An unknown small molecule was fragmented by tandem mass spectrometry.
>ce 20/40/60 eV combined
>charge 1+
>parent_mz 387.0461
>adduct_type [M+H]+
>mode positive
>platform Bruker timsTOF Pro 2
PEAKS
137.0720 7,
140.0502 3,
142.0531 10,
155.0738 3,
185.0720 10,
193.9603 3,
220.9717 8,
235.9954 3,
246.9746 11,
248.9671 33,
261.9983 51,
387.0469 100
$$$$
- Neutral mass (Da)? 386.0378
- Annotated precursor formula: C17H16BrN4O2+
- Note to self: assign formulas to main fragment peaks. 261.9983 C11H9BrN3+, 248.9671 C10H6BrN2O+, 185.0720 C11H9N2O+
- The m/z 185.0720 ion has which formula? C11H9N2O+
- To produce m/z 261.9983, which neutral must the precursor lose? C6H7NO2
- Provide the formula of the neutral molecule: C17H15BrN4O2
- Degree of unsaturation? 12
- Notes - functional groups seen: amide; methoxy; benzene ring; pyridine; pyrazole; aryl bromide
- Propose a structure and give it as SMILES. COc1ccc(N(C)C(=O)c2ccc(-n3cc(Br)cn3)cc2)cn1
